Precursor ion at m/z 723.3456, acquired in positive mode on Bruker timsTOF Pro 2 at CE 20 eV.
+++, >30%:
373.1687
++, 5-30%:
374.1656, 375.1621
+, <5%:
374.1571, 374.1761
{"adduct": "[2M+Na]+", "formula": "C17H26N4O2S", "rdbe": "7"}
